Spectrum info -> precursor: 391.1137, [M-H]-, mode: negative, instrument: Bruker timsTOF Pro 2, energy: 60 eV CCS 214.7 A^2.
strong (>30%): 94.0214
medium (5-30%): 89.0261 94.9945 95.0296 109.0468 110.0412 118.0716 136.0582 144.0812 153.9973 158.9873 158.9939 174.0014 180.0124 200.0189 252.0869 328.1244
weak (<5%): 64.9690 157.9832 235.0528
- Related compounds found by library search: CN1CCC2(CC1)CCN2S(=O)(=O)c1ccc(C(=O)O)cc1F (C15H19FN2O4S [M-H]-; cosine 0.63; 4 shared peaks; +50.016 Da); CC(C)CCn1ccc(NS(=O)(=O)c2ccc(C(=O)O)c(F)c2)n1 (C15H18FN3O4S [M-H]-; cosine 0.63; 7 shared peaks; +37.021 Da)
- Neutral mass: 392.1206
- Molecular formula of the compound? C19H21FN2O4S
- Degrees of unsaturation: 10
- Annotated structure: O=C(O)c1ccc(S(=O)(=O)NC2CCN(Cc3ccccc3)CC2)cc1F
